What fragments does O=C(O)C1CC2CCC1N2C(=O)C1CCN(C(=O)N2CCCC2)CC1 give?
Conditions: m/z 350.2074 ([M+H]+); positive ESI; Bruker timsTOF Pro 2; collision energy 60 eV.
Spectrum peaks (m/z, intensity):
[124.0759,1.00]
[112.0760,0.49]
[98.0601,0.58]
[84.0810,0.52]
[81.0701,0.27]
[80.0496,0.63]
[79.0544,0.62]
[67.0543,0.18]
CCS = 179.4
